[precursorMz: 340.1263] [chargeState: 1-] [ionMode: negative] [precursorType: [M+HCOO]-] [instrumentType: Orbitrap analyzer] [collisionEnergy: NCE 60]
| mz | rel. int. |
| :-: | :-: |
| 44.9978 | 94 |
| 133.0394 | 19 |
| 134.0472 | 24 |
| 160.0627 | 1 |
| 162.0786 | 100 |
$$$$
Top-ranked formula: C12H17N5O4. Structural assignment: CCNc1ncnc2c1ncn2C1OC(CO)C(O)C1O. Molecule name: n6-ethyladenosine.
